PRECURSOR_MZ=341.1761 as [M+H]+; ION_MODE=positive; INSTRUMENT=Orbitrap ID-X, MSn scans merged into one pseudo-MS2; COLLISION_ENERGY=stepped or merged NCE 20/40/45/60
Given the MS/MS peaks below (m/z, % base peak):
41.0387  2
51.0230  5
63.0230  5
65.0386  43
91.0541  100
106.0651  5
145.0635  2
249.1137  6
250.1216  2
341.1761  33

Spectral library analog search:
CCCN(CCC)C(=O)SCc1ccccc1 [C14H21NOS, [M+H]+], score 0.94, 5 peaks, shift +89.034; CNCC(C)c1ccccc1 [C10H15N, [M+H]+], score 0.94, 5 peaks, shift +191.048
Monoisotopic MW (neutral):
340.1688
From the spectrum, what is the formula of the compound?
C22H20N4
Ion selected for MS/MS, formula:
C22H21N4+
Which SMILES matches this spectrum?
c1ccc(CNc2nc(NCc3ccccc3)c3ccccc3n2)cc1
What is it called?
DBeQ
